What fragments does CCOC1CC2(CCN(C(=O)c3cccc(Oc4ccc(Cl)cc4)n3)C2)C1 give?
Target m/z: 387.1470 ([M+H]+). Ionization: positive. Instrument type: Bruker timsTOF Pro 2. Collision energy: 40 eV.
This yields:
major	204.0216 [C11H7ClNO+]
moderate	91.0547 [C7H7+] 93.0702 [C7H9+] 222.0320 232.0163 [C12H7ClNO2+]
minor	77.0392 [C6H5+] 169.0524 176.0266 [C10H7ClN+] 261.0433 [C13H10ClN2O2+]
